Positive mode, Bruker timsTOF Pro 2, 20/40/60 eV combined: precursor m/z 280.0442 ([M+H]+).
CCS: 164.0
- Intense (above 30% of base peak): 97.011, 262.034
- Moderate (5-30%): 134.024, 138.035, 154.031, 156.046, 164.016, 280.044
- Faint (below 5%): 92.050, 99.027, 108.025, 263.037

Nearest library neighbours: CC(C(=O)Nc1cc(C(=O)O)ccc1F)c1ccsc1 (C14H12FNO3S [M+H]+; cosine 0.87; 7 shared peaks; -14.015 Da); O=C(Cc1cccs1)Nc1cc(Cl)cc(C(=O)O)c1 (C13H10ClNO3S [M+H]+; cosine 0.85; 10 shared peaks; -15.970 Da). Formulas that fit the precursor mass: C13H10FNO3S (+1.4 ppm), C10H11F2NO4S (-2.7 ppm), C14H3F2N5 (+4.6 ppm), C6H15Cl2N3O5 (-7.0 ppm); 44 CHNOPSFCl formulas within 10 ppm. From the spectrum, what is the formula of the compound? C13H10FNO3S. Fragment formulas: 262.034 C13H9FNO2S+; 156.046 C7H7FNO2+; 154.031 C7H5FNO2+. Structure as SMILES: O=C(Cc1ccsc1)Nc1ccc(F)c(C(=O)O)c1.
